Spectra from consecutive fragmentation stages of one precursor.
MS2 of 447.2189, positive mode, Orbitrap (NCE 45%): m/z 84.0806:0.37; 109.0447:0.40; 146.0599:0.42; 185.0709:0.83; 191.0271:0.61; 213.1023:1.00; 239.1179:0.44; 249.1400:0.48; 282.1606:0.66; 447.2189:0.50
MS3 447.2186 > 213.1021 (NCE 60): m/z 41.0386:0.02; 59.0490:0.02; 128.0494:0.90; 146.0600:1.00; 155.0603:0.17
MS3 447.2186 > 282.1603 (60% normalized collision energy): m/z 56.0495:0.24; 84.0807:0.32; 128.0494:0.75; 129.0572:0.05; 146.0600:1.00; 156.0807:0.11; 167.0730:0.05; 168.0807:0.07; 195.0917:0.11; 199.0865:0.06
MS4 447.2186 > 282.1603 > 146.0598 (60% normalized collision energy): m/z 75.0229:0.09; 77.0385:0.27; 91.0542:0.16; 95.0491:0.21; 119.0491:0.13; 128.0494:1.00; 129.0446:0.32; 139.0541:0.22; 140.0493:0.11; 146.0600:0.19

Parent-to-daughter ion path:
C26H28FN4O2+ -(C13H15FN2O)-> C13H13N2O+
C26H28FN4O2+ -(C9H8FNO)-> C17H20N3O+ -(C8H12N2)-> C9H8NO+
How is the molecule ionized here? [M+H]+. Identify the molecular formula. C26H27FN4O2. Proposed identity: 1-[(4-FLUOROPHENYL)METHYL]-3-[4-(ISOQUINOLINE-1-CARBONYL)-1,4-DIAZEPAN-1-YL]PYRROLIDIN-2-ONE. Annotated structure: O=C(c1nccc2ccccc12)N1CCCN(C2CCN(Cc3ccc(F)cc3)C2=O)CC1.
